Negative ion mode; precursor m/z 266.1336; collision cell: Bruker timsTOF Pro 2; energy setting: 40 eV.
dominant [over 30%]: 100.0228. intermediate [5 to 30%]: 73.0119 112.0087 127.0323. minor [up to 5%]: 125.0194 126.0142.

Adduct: [M-H]-
Candidate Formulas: C13H21N3OS (+1.3 ppm), C12H23ClFNO2 (+2.8 ppm), C10H22FN3O2S (-3.0 ppm), C18H18FN (-5.4 ppm), C12H26ClNOS (-5.6 ppm); 14 CHNOPSFCl formulas within 10 ppm
Formula: C13H21N3OS
Groups: urea, thiazole
Smiles: Cc1nc(C)c(NC(=O)NCC2(C)CCCC2)s1
Name: 3-(2,4-dimethyl-1,3-thiazol-5-yl)-1-[(1-methylcyclopentyl)methyl]urea
